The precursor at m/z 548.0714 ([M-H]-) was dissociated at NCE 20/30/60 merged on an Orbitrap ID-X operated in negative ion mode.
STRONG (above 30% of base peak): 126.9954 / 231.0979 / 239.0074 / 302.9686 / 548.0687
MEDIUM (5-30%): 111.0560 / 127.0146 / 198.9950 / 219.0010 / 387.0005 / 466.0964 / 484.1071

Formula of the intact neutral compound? C21H22ClF2N3O8S. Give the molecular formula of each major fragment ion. 126.9954 C6H4ClO-; 111.0560 C5H7N2O-. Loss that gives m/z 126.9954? C15H17F2N3O7S. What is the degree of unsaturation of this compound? 11. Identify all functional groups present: amide, methoxy, sulfonamide, carbamate, benzene ring, piperazine, aryl fluoride. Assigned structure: c1(Oc2c(F)cc(S(=O)(=O)N3CCN(C(=O)OCCOC)CC3C(=O)NO)cc2F)ccc(Cl)cc1.
